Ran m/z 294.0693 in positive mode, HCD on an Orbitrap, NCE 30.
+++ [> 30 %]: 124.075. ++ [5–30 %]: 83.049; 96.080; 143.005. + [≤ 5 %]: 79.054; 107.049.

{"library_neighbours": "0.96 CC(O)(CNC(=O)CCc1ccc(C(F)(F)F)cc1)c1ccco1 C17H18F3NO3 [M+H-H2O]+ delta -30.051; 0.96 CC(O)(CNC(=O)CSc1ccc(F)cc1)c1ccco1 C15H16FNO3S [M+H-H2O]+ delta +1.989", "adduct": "[M+H-H2O]+", "neutral_mass": "311.0724", "formula": "C15H15ClFNO3", "precursor_ion": "C15H14ClFNO2+", "smiles": "CC(O)(CNC(=O)Cc1c(F)cccc1Cl)c1ccco1"}
